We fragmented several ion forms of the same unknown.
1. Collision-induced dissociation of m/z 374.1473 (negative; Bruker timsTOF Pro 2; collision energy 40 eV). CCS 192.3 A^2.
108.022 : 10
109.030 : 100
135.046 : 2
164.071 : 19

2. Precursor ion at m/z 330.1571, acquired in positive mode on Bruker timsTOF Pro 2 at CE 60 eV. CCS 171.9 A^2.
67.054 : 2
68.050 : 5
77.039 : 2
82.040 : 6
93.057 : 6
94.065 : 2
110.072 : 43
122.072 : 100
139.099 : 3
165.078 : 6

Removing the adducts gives 329.1491 from 374.1473 as [M+HCOO]-; 329.1498 from 330.1571 as [M+H]+.
{"formula": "C16H19N5O3", "fragments": "from the [M+H]+ precursor, 165.078 C7H9N4O+, 122.072 C6H8N3+, 110.072 C5H8N3+, 82.040 C3H4N3+, 68.050 C4H6N+", "smiles": "O=C(NCc1nnc2n1CCC2)NCC1COc2ccccc2O1"}
